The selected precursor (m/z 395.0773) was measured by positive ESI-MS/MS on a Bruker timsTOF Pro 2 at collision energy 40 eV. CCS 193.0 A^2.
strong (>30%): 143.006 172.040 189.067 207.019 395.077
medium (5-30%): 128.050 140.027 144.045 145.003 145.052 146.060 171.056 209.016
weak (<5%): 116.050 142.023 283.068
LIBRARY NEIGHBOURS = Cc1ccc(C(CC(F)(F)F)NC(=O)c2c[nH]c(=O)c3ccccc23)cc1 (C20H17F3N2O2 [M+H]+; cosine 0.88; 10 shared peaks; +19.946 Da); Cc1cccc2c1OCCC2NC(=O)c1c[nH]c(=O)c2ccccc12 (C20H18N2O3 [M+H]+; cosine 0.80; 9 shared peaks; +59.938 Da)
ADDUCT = [M+H]+
NEUTRAL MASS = 394.0696
FORMULA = C19H14ClF3N2O2
FRAGMENTS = 207.019 C9H7ClF3+; 189.067 C10H9N2O2+; 172.040 C10H6NO2+; 146.060 C9H8NO+; 128.050 C9H6N+
SMILES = O=C(NC(CC(F)(F)F)c1ccc(Cl)cc1)c1c[nH]c(=O)c2ccccc12
